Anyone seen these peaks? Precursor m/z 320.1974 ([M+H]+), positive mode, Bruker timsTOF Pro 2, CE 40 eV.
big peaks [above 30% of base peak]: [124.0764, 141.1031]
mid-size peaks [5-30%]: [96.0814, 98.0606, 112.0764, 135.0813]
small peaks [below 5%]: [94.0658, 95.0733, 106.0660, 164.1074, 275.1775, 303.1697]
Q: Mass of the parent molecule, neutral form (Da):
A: 319.1896
Q: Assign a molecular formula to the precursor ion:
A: C17H26N3O3+
Q: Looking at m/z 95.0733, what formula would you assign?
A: C6H9N+
Q: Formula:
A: C17H25N3O3
Q: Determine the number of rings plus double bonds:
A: 7
Q: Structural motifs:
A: amide; methoxy; tertiary amine; benzene ring; piperidine
Q: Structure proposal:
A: COc1ccc(CCNC(=O)CN2CCC(C(N)=O)CC2)cc1
